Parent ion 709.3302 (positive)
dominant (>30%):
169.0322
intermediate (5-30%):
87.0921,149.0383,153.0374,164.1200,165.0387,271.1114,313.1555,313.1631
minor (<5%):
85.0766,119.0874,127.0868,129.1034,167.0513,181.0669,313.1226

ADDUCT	[2M+H]+
NEUTRAL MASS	354.1613
FORMULA	C17H26N2O4S
SMILES	CCCOc1cc(C)c(C)cc1S(=O)(=O)N1CCN(C(C)=O)CC1
NAME	1-[4-(4,5-dimethyl-2-propoxybenzenesulfonyl)piperazin-1-yl]ethan-1-one
INSTRUMENT	Bruker timsTOF Pro 2
COLLISION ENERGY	60 eV
CCS	264.3
